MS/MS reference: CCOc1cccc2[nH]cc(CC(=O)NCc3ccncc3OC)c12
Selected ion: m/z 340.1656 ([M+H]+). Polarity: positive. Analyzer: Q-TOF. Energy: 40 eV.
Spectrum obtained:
m/z 92.0497 (0.13); 107.0608 (0.07); 108.0449 (0.11); 110.0604 (0.21); 122.0603 (0.18); 123.0556 (0.45); 130.0655 (0.13); 131.0733 (0.20); 137.0712 (0.51); 138.0788 (0.30); 139.0870 (0.50); 145.0525 (0.26); 146.0604 (0.70); 146.0967 (0.53); 164.0581 (0.09); 165.0662 (0.62); 173.0474 (0.09); 174.0545 (0.08); 174.0917 (1.00); 311.1254 (0.05).
CCS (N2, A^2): 177.1
